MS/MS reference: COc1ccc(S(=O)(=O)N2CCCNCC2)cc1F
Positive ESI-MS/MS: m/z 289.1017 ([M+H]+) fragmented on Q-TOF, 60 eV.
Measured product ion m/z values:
68.0494 3 C4H6N+
70.0651 5 C4H8N+
74.0156 6 C6H2+
75.0230 16 C6H3+
77.0388 21 C6H5+
81.0137 3 C5H2F+
82.0215 5 C5H3F+
85.0761 9 C4H9N2+
95.0294 57 C6H4F+
97.0453 5 C6H6F+
99.0920 100 C5H11N2+
107.0127 4
110.0168 38 C6H3FO+
113.0399 4 C6H6FO+
125.0401 12 C7H6FO+
141.0351 10
Collision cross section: 164.6
